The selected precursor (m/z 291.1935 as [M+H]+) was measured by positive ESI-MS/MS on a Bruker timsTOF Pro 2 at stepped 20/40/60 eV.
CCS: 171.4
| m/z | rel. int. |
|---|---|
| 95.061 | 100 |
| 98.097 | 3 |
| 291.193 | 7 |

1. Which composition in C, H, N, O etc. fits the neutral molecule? C14H22N6O
2. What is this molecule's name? {1-[(1R,2S)-2-{[(1-methyl-1H-pyrazol-4-yl)methyl]amino}cyclohexyl]-1H-1,2,3-triazol-4-yl}methanol
3. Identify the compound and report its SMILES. Cn1cc(CNC2CCCCC2n2cc(CO)nn2)cn1
